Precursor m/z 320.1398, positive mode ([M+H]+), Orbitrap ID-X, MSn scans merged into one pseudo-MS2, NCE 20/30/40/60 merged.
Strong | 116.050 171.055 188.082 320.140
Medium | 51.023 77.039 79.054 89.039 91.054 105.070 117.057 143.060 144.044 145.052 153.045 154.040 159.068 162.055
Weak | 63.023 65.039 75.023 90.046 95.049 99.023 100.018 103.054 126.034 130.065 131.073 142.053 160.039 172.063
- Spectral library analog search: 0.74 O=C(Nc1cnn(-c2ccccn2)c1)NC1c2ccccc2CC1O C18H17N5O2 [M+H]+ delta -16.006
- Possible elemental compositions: C8H22FN5O5S (-0.1 ppm), C11H19ClFN7O (+0.5 ppm), C19H17N3O2 (+1.4 ppm), C11H18F5N3O2 (+1.9 ppm), C10H23ClFN3O5 (+4.7 ppm); 22 CHNOPSFCl formulas within 5 ppm
- Empirical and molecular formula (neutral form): C19H17N3O2
- Which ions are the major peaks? 188.082 C10H10N3O+, 171.055 C10H7N2O+, 116.050 C8H6N+
- Any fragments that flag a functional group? 77.039 = phenyl
- Count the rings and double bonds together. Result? 13
- Enter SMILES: O=C(CCc1ccccc1)NN=Cc1ccc2cccc(O)c2n1
- Identity: N'-((8-Hydroxy-2-quinolinyl)methylene)-3-phenylpropanohydrazide
